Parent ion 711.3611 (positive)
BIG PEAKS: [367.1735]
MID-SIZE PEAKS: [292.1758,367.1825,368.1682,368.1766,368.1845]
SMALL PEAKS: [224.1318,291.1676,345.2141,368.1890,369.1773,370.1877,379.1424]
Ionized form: [2M+Na]+. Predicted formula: C18H24N4O3. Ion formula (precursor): C36H48N8NaO6+. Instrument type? Bruker timsTOF Pro 2. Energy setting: 40 eV. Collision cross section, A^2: 246.3.
